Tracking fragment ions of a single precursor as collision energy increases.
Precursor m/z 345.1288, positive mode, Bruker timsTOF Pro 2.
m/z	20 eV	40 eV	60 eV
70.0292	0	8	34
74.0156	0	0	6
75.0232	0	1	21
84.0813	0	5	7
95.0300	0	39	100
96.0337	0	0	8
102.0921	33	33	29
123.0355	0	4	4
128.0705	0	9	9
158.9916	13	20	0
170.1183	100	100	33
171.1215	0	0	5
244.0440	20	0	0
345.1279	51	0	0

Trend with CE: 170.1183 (C9H16NO2+) dominant early, 95.0300 (C6H4F+) dominant late.
ADDUCT: [M+H]+
FORMULA: C15H21FN2O4S
SMILES: CC1CN(C(=O)CCCNS(=O)(=O)c2ccc(F)cc2)CCO1
